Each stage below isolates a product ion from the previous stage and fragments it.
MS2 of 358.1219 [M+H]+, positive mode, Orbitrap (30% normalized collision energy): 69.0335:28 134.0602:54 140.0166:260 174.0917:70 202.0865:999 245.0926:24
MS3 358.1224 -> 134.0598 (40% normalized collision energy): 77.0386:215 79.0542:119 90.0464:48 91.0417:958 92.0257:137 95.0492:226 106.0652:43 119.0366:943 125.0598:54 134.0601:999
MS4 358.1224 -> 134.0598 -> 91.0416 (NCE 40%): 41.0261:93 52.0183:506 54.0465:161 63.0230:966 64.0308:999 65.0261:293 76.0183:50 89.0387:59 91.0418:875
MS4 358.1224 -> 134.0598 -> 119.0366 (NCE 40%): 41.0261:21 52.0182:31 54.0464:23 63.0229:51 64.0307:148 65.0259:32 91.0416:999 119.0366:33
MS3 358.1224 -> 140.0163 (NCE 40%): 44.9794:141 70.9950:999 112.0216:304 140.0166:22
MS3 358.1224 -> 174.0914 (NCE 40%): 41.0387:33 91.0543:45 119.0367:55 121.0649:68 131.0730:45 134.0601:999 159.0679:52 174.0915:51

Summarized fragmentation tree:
C18H20N3O3S+ -(C10H12N2O2S)-> C8H8NO+ -(C2H3O)-> C6H5N+
C18H20N3O3S+ -(C10H12N2O2S)-> C8H8NO+ -(CH3)-> C7H5NO+
C18H20N3O3S+ -(C12H14N2O2)-> C6H6NOS+
C18H20N3O3S+ -(C7H8N2O2S)-> C11H12NO+
Formula: C18H19N3O3S
Smiles: COc1ccc(-c2nc(CCNC(=O)c3sc(C)nc3C)co2)cc1
